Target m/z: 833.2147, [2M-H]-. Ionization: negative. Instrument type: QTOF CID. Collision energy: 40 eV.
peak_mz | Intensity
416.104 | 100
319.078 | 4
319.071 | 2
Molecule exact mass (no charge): 417.1107. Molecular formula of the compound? C18H19N5O5S.
